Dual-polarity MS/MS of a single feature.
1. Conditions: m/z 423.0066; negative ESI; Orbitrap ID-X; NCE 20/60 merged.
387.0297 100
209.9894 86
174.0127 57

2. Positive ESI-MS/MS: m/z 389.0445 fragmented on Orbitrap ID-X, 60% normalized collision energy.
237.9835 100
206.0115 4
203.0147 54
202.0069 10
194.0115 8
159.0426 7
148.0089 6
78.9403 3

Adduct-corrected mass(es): 388.0372 from 423.0066 as [M+Cl]-, 388.0372 from 389.0445 as [M+H]+.
So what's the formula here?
C15H12ClF3N4OS
For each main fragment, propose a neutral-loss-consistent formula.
from the [M+Cl]- precursor, 387.0297 C15H11ClF3N4OS-
Enter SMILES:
O=C(Nc1cnc(-c2ccc(Cl)s2)nc1)N1CC2CC2(C(F)(F)F)C1
